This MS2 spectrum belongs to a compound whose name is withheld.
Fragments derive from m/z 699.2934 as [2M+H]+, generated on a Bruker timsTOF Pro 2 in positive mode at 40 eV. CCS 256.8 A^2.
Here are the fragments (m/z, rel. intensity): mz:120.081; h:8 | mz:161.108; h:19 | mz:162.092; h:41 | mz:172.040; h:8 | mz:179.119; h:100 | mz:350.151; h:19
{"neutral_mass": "349.1426", "precursor_ion": "C40H39N6O6+", "fragments": "350.151 C20H20N3O3+; 179.119 C10H15N2O+; 172.040 C10H6NO2+; 162.092 C10H12NO+; 161.108 C10H13N2+", "formula": "C20H19N3O3", "rdbe": "13", "groups": "amide, benzene ring, pyridine", "smiles": "CC(=O)NCC(NC(=O)c1c[nH]c(=O)c2ccccc12)c1ccccc1", "name": "N-{2-[(1-oxo-1,2-dihydroisoquinolin-4-yl)formamido]-2-phenylethyl}acetamide"}
